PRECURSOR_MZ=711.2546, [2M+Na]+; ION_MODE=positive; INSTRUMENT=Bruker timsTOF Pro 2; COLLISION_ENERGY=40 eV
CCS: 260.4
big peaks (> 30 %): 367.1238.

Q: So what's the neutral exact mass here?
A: 344.1336
Q: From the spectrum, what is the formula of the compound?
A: C19H18F2N2O2
